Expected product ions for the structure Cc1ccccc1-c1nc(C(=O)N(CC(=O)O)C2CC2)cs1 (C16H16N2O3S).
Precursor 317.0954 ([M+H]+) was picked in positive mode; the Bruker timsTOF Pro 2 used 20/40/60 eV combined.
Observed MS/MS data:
strong (>30%): 202.033 [C11H8NOS+]
medium (5-30%): 147.027 174.038 [C10H8NS+] 220.043 317.096 [C16H17N2O3S+]
weak (<5%): 130.066 140.050
CCS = 173.0
